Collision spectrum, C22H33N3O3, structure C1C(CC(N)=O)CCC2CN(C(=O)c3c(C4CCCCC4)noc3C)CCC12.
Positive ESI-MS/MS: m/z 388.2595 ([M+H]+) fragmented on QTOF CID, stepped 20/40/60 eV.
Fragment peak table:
83.086 6 C6H11+
93.071 3 C7H9+
110.024 4 C5H4NO2+
121.102 2 C9H13+
122.098 2 C8H12N+
150.092 34 C9H12NO+
152.144 5 C10H18N+
174.092 2 C11H12NO+
180.139 5 C11H18NO+
192.103 25 C11H14NO2+
197.166 13 C11H21N2O+
371.234 6 C22H31N2O3+
388.260 100 C22H34N3O3+
Collision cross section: 199.9
